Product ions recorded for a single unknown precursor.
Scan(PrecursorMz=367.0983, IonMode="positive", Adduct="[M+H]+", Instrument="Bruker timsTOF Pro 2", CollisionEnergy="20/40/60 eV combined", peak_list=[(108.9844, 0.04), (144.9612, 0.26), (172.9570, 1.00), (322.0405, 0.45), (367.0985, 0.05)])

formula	C18H20Cl2N2O2
smiles	COc1cccc(C(CNC(=O)c2cc(Cl)ccc2Cl)N(C)C)c1
name	2,5-dichloro-N-[2-(dimethylamino)-2-(3-methoxyphenyl)ethyl]benzamide
